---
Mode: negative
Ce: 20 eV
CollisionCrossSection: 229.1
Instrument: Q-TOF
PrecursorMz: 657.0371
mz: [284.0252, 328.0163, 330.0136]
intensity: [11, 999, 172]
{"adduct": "[2M-H]-", "neutral_mass": "329.0237", "formula": "C12H12ClN3O4S", "fragments": "328.0163 C12H11ClN3O4S-"}
